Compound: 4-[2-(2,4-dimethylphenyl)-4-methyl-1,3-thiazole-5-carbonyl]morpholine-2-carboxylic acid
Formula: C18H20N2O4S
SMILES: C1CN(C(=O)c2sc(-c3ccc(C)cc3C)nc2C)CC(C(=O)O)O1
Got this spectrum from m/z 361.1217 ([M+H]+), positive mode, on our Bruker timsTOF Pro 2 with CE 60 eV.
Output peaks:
mz: [149.0428, 132.0815, 204.0852, 134.0191, 203.0768, 202.0693, 117.0579]
intensity: [100, 79, 35, 23, 11, 11, 9]
